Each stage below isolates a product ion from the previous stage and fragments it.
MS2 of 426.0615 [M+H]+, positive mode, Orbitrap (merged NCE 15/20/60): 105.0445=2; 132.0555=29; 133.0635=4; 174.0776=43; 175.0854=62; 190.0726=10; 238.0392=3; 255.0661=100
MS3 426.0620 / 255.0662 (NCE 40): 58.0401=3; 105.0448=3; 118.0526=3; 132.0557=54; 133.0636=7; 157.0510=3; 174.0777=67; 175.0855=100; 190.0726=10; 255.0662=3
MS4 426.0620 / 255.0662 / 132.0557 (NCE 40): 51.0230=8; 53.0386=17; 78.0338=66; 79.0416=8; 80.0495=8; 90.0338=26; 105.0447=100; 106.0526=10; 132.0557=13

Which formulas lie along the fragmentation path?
C15H14F2N7O2S2+, minus C7H3F2NS gives C8H11N6O2S+
- Anyone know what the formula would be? C15H13F2N7O2S2
- Likely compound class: Benzenesulfonamides
- Connectivity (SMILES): Nc1nc(Nc2ccc(S(N)(=O)=O)cc2)nn1C(=S)Nc1c(F)cccc1F
- Which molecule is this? Cdk1/2 Inhibitor III
